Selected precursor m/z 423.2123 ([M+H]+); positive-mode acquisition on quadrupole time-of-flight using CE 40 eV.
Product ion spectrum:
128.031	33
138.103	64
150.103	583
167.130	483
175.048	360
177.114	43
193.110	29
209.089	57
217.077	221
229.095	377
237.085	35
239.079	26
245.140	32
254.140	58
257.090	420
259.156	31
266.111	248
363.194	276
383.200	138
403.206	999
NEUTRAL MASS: 422.2042
FORMULA: C20H25F3N6O
SMILES: c1cc(C(F)(F)F)cnc1N1CCC(C(=O)NCc2nnc3n2CCCCC3)CC1
